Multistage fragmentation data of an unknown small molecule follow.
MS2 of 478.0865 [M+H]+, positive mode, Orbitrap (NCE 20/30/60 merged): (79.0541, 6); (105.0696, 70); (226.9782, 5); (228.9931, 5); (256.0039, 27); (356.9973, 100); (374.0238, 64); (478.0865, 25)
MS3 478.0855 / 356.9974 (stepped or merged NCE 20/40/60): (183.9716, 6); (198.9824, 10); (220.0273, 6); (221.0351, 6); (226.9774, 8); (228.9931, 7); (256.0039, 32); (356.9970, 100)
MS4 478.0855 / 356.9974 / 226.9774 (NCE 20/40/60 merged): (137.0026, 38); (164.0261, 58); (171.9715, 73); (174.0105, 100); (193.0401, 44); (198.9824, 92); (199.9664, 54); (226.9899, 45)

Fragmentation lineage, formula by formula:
C21H22Cl2N5O2S+, minus C8H11N gives C13H11Cl2N4O2S+
{"formula": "C21H21Cl2N5O2S", "smiles": "CC(NC(=O)CSc1nnc(CC(=O)Nc2ccc(Cl)c(Cl)c2)n1C)c1ccccc1"}
